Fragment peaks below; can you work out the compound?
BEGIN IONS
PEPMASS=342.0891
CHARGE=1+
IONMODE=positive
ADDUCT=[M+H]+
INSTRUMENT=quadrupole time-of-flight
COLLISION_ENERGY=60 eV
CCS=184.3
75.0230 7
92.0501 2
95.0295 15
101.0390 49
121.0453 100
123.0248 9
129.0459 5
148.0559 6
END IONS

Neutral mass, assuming [M+H]+: 342.0891 - 1.0073 = 341.0818 Da.
formula_candidates=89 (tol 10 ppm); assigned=C17H12FN3O4; error=+1.9 ppm; rdbe=13
Reading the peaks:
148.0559 C9H7FN+, loss of C8H6N2O4
95.0295 C6H4F+, loss of C11H9N3O4
75.0230 C6H3+, loss of C11H10FN3O4
The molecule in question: 2-[2-(4-fluorophenyl)-1,3-oxazol-4-yl]-N-(4-nitrophenyl)acetamide (C17H12FN3O4), SMILES O=C(Cc1coc(-c2ccc(F)cc2)n1)Nc1ccc([N+](=O)[O-])cc1.
